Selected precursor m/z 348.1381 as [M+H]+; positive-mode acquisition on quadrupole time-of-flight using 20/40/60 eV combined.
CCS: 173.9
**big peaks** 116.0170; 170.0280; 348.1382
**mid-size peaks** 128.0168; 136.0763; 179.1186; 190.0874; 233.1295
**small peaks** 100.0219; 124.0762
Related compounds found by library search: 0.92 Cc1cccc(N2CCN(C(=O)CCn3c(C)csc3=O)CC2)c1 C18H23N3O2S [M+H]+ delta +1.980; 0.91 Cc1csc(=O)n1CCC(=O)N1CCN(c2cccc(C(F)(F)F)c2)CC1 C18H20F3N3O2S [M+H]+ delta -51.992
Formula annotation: C17H21N3O3S
Suggested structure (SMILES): Cc1csc(=O)n1CCC(=O)N1CCN(c2ccccc2O)CC1
